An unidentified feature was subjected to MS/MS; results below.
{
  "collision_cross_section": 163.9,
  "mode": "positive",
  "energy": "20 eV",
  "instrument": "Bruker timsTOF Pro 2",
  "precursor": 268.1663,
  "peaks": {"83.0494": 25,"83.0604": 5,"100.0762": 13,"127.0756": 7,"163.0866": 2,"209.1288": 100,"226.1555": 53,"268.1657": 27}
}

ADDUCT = [M+H]+
NEUTRAL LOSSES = C2H2O (ketene) to 226.1555
FORMULA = C13H21N3O3
SMILES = CC(=O)NC(C)(C)c1noc(CC2CCOCC2)n1
